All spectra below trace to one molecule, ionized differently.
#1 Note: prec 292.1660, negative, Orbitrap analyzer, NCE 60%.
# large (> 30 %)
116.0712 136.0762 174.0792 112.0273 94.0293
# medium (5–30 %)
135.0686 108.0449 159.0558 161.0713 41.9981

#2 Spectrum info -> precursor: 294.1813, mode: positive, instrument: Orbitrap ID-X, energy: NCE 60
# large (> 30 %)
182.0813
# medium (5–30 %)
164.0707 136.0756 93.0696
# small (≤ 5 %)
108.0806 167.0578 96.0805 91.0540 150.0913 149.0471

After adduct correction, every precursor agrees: 293.1733 from 292.1660 as [M-H]-, 293.1740 from 294.1813 as [M+H]+.
- State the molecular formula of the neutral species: C15H23N3O3
- Write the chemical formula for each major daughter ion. from the [M-H]- precursor, 174.0792 C10H10N2O-; 136.0762 C8H10NO-; 135.0686 C8H9NO-; 112.0273 C4H4N2O2-; 94.0293 C5H4NO-
- Best-matching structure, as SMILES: CNC(=O)C(NC(=O)c1ccc(C(C)C)[nH]c1=O)C(C)C
